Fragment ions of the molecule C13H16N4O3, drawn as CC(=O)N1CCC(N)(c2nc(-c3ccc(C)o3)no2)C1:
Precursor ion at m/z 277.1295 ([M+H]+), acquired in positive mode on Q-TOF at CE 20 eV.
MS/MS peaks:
```text
[85.077, 33] = C4H9N2+
[96.045, 2] = C5H6NO+
[98.060, 3] = C5H8NO+
[123.056, 3] = C6H7N2O+
[127.087, 100] = C6H11N2O+
[155.082, 9]
[192.077, 11] = C9H10N3O2+
[206.094, 3] = C10H12N3O2+
[207.125, 3] = C10H15N4O+
[235.119, 17] = C11H15N4O2+
[277.131, 3] = C13H17N4O3+
```
